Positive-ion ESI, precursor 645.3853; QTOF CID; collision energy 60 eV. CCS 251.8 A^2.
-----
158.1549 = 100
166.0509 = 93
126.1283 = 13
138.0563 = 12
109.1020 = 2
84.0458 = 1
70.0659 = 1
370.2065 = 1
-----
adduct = [2M+H]+
formula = C17H26N2O4
smiles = COCCC1CCCCN(C(=O)Cn2c(C)cc(O)cc2=O)C1
name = 4-hydroxy-1-{2-[3-(2-methoxyethyl)azepan-1-yl]-2-oxoethyl}-6-methyl-1,2-dihydropyridin-2-one
